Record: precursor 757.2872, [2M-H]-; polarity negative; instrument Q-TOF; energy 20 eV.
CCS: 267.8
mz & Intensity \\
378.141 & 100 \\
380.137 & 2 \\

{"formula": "C20H21N5OS", "fragments": "378.141 C20H20N5OS-"}
